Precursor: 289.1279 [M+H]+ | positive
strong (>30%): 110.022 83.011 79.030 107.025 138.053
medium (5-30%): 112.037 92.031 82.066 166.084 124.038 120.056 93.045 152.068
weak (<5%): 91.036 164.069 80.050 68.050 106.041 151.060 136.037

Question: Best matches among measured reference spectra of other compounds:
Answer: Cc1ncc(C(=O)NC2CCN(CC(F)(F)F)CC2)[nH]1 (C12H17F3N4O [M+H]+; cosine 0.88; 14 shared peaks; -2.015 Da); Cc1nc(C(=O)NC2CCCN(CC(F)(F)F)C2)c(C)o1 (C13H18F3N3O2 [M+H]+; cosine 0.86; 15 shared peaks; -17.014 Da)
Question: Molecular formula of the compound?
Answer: C12H15F3N4O
Question: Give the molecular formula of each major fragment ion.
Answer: 166.084 C7H11F3N+; 138.053 C5H7F3N+; 112.037 C3H5F3N+; 110.022 C3H3F3N+; 107.025 C5H3N2O+; 92.031 C3H4F2N+; 83.011 C2H2F3+; 82.066 C5H8N+
Question: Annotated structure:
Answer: O=C(NC1CCCN(CC(F)(F)F)C1)c1cncnc1
Question: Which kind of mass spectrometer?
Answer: Bruker timsTOF Pro 2
Question: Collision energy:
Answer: 60 eV
Question: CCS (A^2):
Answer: 166.6
